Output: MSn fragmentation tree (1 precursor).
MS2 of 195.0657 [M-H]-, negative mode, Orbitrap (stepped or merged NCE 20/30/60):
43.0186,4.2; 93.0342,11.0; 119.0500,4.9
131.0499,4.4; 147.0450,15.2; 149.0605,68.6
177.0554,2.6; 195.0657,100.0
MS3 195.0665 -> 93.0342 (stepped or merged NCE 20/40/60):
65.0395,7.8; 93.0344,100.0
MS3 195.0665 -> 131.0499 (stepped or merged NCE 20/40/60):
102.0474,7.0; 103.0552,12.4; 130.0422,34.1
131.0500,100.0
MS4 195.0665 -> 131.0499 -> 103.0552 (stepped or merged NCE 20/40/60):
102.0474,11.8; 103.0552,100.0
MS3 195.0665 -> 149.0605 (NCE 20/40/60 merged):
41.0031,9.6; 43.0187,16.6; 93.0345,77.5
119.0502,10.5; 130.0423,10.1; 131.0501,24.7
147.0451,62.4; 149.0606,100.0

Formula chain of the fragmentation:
C10H11O4- -(C4H6O3)-> C6H5O-
C10H11O4- -(CH4O3)-> C9H7O- -(CO)-> C8H7-
C10H11O4- -(CH2O2)-> C9H9O2-
What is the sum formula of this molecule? C10H12O4
Proposed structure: O=C(O)C(O)CCc1ccc(O)cc1
